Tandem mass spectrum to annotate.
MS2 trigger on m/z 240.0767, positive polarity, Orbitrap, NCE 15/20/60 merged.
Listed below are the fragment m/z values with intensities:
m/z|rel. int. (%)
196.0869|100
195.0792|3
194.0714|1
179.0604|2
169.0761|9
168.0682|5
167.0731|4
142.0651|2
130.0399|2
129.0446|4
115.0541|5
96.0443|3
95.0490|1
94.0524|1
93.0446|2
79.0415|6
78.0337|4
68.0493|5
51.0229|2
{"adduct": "[M+H]+", "neutral_mass": "239.0695", "precursor_ion": "C13H10N3O2+", "fragments": "196.0869 C12H10N3+; 79.0415 C5H5N+; 78.0337 C5H4N+", "neutral_losses": "CO2 (carbon dioxide) to 196.0869", "formula": "C13H9N3O2", "rdbe": "11", "groups": "carboxylic acid; benzene ring; pyridine; pyrazole", "smiles": "O=C(O)c1ncccc1-n1ncc2ccccc21"}
